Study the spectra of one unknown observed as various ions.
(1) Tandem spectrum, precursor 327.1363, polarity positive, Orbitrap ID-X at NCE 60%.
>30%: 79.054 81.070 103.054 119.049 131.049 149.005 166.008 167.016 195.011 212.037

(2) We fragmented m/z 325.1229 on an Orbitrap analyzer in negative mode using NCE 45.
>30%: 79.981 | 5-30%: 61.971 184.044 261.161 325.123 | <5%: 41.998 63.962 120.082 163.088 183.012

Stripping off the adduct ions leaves 326.1290 from 327.1363 as [M+H]+; 326.1302 from 325.1229 as [M-H]-.
formula: C15H22N2O4S
fragments: from the [M+H]+ precursor, 195.011 C9H7O3S+, 166.008 C8H6O2S+, 149.005 C8H5OS+, 131.049 C9H7O+, 103.054 C8H7+
smiles: Cc1cc(C(=O)NC2CCCOCC2)cc(S(N)(=O)=O)c1C
